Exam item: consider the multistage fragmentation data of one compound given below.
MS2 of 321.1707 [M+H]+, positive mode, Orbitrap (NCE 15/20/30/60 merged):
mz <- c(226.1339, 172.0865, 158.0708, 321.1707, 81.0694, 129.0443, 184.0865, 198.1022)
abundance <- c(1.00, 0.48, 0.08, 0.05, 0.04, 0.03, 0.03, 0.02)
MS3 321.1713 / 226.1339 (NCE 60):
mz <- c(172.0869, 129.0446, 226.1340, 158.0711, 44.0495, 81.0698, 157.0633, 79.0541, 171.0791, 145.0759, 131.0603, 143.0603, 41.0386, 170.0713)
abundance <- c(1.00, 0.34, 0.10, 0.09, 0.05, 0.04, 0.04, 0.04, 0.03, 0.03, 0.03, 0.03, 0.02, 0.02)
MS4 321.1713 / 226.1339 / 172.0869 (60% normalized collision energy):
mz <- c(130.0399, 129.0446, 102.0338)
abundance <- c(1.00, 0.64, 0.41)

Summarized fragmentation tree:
C19H21N4O+, minus C5H5NO gives C14H16N3+, minus C4H6 gives C10H10N3+
Formula	C19H20N4O
Smiles	c1ccc2c(N3CCCC(COc4ccncc4)C3)ncnc2c1
